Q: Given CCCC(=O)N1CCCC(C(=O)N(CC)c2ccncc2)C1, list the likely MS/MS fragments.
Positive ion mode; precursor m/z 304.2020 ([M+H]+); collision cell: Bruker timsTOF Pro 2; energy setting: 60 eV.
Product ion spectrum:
-----
78.0342 : 4 = C5H4N+
79.0422 : 8 = C5H5N+
84.0813 : 70 = C5H10N+
94.0529 : 3 = C5H6N2+
94.0658 : 15 = C6H8N+
95.0608 : 46 = C5H7N2+
96.0815 : 26 = C6H10N+
108.0691 : 20 = C6H8N2+
111.0924 : 6
112.0764 : 30 = C6H10NO+
123.0927 : 100 = C7H11N2+
139.1239 : 35 = C8H15N2+
-----
Collision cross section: 173.6
